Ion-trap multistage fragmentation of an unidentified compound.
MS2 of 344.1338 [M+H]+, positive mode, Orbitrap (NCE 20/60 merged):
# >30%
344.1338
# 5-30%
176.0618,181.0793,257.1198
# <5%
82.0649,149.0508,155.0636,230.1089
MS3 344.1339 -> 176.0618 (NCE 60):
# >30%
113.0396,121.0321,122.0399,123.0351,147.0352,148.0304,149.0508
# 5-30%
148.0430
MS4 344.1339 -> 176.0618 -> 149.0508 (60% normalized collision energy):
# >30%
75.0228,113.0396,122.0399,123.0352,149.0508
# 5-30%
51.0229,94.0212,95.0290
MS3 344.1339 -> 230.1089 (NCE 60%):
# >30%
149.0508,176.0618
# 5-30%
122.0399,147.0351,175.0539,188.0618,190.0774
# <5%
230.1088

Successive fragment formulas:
C17H19FN5S+ -(C8H12N2S)-> C9H7FN3+ -(CHN)-> C8H6FN2+
C17H19FN5S+ -(C4H6N2S)-> C13H13FN3+
What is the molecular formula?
C17H18FN5S
Top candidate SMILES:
CCc1nnc(C2CCN(c3ncnc4ccc(F)cc34)CC2)s1
